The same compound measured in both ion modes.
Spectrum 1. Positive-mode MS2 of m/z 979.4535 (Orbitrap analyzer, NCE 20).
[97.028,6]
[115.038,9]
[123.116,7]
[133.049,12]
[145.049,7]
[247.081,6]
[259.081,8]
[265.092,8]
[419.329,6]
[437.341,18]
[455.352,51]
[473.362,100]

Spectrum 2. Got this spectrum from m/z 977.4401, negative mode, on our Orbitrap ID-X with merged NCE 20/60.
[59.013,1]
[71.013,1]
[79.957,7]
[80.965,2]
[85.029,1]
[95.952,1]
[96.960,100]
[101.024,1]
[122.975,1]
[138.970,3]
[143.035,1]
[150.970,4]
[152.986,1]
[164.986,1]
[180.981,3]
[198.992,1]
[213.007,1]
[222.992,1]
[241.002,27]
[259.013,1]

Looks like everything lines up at 978.4462 from 979.4535 as [M+H]+, 978.4474 from 977.4401 as [M-H]- neutral.
Predicted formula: C46H74O20S
Dominant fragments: from the [M-H]- precursor, 241.002 C6H9O8S-, 150.970 C3H3O5S-, 96.960 HO4S-, 79.957 O3S-
Assigned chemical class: Lipids and lipid-like molecules > Prenol lipids
Top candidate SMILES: CC(C)=CC1COC23CC4(CO2)C(CCC2C5(C)CCC(OC6OCC(O)C(OC7OC(COS(=O)(=O)O)C(O)C(O)C7O)C6OC6OC(CO)C(O)C6O)C(C)(C)C5CCC24C)C3C1(C)O
Can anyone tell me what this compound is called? Bacopaside I
